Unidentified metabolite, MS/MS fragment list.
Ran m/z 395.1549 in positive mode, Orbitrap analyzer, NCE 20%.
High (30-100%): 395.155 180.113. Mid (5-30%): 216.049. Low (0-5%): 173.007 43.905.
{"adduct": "[M+H]+", "formula": "C18H23FN4O3S", "smiles": "Cc1cc(S(=O)(=O)NCCOc2cc(N3CCCCC3)ncn2)ccc1F"}
